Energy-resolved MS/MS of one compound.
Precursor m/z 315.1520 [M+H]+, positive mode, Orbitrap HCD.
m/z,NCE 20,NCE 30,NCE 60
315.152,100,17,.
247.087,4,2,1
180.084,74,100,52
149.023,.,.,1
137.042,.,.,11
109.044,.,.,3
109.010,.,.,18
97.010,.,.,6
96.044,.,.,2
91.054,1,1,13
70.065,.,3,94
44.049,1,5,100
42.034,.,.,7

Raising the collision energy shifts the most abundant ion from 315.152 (C18H23N2OS+) to 44.049 (C2H6N+).
Fragments: 180.084 C10H14NS+, 137.042 C8H9S+, 109.010 C6H5S+, 91.054 C7H7+, 70.065 C4H8N+, 44.049 C2H6N+
Formula: C18H22N2OS
Smiles: O=C(CN1CCC(c2cccs2)CC1)NCc1ccccc1
